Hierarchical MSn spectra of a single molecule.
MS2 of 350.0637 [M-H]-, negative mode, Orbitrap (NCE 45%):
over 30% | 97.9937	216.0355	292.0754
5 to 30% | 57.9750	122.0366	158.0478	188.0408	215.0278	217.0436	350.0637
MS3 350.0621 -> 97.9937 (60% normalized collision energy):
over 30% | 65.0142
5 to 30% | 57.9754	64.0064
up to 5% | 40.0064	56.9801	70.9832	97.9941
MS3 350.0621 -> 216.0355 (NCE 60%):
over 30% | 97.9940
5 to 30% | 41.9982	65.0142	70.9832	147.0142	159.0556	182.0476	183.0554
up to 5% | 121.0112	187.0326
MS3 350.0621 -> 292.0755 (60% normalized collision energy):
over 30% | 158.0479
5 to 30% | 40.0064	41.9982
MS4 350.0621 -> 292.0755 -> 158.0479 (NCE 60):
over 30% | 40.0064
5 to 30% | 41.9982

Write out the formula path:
C15H16N3O3S2- -(C12H14NO3S)-> C3H2N2S-
C15H16N3O3S2- -(C4H8NO2S)-> C11H8N2OS-
C15H16N3O3S2- -(C2H2S)-> C13H14N3O3S-
Which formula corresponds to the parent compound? C15H17N3O3S2. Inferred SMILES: Cc1ccc(C(=O)Nc2nccs2)cc1S(=O)(=O)N1CCCC1.
